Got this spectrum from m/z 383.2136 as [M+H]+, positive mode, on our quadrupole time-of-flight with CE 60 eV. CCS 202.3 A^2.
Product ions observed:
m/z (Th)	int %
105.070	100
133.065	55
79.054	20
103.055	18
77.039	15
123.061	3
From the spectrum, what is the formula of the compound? C23H27FN2O2. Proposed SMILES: Cc1cc(C)cc(C(=O)N2CCCC(C(=O)NC(C)c3cccc(F)c3)C2)c1. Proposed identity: 1-(3,5-dimethylbenzoyl)-N-[1-(3-fluorophenyl)ethyl]piperidine-3-carboxamide.
